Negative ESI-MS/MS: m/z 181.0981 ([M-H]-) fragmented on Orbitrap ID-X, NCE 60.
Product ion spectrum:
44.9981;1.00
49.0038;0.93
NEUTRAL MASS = 182.1055
PRECURSOR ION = C9H13N2O2-
FRAGMENTS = 44.9981 CHO2-
FORMULA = C9H14N2O2
RDBE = 4
GROUPS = carboxylic acid, pyrazole
SMILES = Cc1cnn(C(C(=O)O)C(C)C)c1
NAME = 3-methyl-2-(4-methyl-1H-pyrazol-1-yl)butanoic acid
